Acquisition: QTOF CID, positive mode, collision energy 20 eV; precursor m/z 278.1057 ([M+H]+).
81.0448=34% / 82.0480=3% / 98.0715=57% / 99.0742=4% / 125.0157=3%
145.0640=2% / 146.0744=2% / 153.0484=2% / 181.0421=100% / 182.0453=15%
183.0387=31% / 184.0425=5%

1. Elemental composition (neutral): C14H16ClN3O
2. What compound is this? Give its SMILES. O1CCCC(NCc2ncc[nH]2)c2ccc(Cl)cc21
3. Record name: 8-chloro-N-[(1H-imidazol-2-yl)methyl]-2,3,4,5-tetrahydro-1-benzoxepin-5-amine
